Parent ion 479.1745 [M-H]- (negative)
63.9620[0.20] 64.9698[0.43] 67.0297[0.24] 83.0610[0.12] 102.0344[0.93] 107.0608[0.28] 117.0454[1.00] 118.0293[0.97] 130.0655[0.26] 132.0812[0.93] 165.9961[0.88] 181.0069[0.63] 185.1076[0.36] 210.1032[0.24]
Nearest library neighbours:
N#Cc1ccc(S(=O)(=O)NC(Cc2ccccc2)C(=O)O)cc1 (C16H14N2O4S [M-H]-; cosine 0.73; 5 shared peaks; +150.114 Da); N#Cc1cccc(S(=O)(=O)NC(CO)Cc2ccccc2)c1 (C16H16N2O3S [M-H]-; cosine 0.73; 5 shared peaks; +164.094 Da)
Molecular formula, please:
C25H28N4O4S
How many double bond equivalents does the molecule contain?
14
Which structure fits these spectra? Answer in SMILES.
CC(NC(=O)C1CCN(S(=O)(=O)c2ccc(C#N)cc2)CC1)C(=O)N1CCCc2ccccc21
Compound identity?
1-(4-CYANOBENZENESULFONYL)-N-[1-OXO-1-(1,2,3,4-TETRAHYDROQUINOLIN-1-YL)PROPAN-2-YL]PIPERIDINE-4-CARBOXAMIDE
MS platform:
Orbitrap ID-X
CE:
NCE 60
